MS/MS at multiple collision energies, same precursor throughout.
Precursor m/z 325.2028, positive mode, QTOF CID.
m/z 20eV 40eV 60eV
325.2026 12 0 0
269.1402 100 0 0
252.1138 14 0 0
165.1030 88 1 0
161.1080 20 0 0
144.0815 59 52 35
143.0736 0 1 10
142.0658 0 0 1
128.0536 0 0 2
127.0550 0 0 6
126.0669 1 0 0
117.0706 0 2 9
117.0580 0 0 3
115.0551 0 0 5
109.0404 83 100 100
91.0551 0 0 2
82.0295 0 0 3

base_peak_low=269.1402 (C15H17N4O+); base_peak_high=109.0404 (C5H5N2O+)
adduct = [M+H]+
fragments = 269.1402 C15H17N4O+; 252.1138 C15H14N3O+; 165.1030 C9H13N2O+; 161.1080 C10H13N2+; 144.0815 C10H10N+; 143.0736 C10H9N+; 109.0404 C5H5N2O+
formula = C19H24N4O
smiles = Cc1c(C(=O)NCCc2c[nH]c3ccccc23)cnn1C(C)(C)C
name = 1-tert-butyl-N-[2-(1H-indol-3-yl)ethyl]-5-methyl-1H-pyrazole-4-carboxamide
